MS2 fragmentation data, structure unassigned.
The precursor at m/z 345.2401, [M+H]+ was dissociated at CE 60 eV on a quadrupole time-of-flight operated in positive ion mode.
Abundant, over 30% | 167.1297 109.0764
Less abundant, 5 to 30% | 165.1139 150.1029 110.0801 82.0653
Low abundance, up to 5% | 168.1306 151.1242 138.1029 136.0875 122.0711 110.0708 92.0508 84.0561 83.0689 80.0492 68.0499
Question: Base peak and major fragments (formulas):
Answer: 167.1297 C8H15N4+; 165.1139 C8H13N4+; 150.1029 C8H12N3+; 109.0764 C6H9N2+; 82.0653 C5H8N+
Question: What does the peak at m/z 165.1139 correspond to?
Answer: C8H13N4+
Question: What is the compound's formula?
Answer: C18H28N6O
Question: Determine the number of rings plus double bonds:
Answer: 8
Question: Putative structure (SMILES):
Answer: Cc1nn(C(C)C)c(C)c1CC(=O)N1CCC(c2nncn2C)CC1
